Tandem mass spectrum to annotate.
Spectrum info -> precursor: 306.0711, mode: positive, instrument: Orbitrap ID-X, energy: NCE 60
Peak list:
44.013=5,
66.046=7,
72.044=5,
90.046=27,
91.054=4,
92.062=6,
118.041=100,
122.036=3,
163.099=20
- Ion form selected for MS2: [M+H]+
- Formula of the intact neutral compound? C16H16ClNOS
- What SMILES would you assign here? CCNC(=O)c1ccc(CSc2ccc(Cl)cc2)cc1
